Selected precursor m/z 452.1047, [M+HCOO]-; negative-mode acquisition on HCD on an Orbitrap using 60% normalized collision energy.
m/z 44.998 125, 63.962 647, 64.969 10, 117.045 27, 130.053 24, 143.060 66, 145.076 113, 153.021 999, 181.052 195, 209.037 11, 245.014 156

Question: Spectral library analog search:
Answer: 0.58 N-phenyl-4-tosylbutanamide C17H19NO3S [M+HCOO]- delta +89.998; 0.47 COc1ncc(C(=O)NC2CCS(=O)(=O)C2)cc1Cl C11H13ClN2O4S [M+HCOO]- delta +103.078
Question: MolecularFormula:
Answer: C19H22ClN3O3S
Question: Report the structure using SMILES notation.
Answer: O=C(NCCCc1ccccc1)Nc1ccc(Cl)c(N2CCCS2(=O)=O)c1
